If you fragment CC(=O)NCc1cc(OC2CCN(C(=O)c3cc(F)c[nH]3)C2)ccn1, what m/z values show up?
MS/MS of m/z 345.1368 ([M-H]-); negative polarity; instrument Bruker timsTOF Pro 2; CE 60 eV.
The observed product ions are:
[94.0305,56]
[107.0388,11]
[123.0565,100] <C6H7N2O->
Ion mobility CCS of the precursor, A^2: 174.9
